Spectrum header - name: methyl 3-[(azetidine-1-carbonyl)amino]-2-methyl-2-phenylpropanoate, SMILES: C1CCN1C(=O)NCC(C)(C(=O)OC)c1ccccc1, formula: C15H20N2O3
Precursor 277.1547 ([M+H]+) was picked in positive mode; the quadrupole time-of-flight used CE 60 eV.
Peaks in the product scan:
77.039	15	C6H5+
79.054	5	C6H7+
84.045	100	C4H6NO+
91.055	51
103.056	9	C8H7+
105.034	12
105.073	6	C8H9+
115.055	75	C9H7+
117.057	7
117.071	15	C9H9+
121.066	11	C8H9O+
128.064	4	C10H8+
130.066	7	C9H8N+
132.081	15	C9H10N+
142.066	10	C10H8N+
144.082	4	C10H10N+
Ion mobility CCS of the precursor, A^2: 162.0
